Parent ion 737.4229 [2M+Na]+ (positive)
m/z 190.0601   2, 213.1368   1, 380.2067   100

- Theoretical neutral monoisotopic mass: 357.2165
- Which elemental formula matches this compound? C19H27N5O2
- SMILES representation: COCCn1ccc(NC(=O)N(C)C2CCCN(c3ccccc3)C2)n1
- Which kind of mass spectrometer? Bruker timsTOF Pro 2
- Energy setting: 20 eV
- CCS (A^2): 254.7
